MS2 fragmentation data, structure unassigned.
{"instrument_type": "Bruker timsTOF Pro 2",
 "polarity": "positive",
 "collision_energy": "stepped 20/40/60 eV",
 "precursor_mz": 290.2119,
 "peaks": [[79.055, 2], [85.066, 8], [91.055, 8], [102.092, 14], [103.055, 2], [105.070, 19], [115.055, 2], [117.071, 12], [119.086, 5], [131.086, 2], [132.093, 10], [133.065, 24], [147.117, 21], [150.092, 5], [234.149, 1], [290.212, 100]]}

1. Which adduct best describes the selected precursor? [M+H]+
2. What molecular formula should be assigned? C18H27NO2
3. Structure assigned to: 3-(4-tert-butylphenyl)-N-(3-methyloxolan-3-yl)propanamide
4. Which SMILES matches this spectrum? CC1(NC(=O)CCc2ccc(C(C)(C)C)cc2)CCOC1
